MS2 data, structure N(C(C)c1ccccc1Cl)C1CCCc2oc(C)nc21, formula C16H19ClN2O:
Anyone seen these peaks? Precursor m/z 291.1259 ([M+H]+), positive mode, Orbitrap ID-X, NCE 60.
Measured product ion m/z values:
67.054 100 C5H7+
136.076 72 C8H10NO+
95.049 40 C6H7O+
65.038 15 C5H5+
108.081 10 C7H10N+
94.065 5 C6H8N+
103.054 4 C8H7+
139.031 3 C8H8Cl+
55.018 3
134.060 2 C8H8NO+
